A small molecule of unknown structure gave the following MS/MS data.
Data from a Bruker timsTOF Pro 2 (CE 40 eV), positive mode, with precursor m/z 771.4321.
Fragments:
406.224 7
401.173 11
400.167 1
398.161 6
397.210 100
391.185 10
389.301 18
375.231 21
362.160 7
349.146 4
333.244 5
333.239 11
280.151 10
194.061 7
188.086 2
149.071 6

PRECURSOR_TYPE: [2M+Na]+
What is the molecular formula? C21H30N2O4
Proposed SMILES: N1(C(=O)NC2CC2c2ccc(OCC)cc2)CCOC2(CCOCC2)CC1
State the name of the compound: N-[(1R,2S)-2-(4-ethoxyphenyl)cyclopropyl]-3,7-dioxa-10-azaspiro[5.6]dodecane-10-carboxamide
